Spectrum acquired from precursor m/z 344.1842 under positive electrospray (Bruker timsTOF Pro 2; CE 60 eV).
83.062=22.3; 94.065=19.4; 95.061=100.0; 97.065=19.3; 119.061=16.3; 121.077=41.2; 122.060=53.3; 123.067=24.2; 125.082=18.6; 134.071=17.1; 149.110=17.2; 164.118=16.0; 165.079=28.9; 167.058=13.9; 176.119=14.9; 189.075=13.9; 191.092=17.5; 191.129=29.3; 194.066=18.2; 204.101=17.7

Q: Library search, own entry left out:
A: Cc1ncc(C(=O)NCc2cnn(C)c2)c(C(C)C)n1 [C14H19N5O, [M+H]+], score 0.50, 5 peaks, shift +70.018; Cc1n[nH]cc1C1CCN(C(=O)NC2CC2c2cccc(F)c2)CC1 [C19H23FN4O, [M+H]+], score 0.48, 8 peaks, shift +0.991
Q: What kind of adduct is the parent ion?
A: [M+H]+
Q: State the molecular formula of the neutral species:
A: C16H21N7O2
Q: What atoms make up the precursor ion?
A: C16H22N7O2+
Q: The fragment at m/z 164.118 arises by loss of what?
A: C7H8N4O2
Q: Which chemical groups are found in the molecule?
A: piperidine; imidazole; pyrazole; pyrimidine
Q: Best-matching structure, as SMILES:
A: C1CC(c2cnn(C)c2)CN(c2nc3c(c(=O)[nH]c(=O)n3C)n2C)C1
Q: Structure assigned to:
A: 3,7-dimethyl-8-[3-(1-methyl-1H-pyrazol-4-yl)piperidin-1-yl]-2,3,6,7-tetrahydro-1H-purine-2,6-dione
